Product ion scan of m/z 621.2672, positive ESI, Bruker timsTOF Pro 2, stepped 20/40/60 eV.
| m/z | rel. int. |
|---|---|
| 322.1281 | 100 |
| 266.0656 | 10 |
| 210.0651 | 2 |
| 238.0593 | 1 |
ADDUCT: [2M+Na]+
FORMULA: C15H17N5O2
SMILES: COc1ccccc1-c1noc(-c2cn(C(C)(C)C)nn2)n1
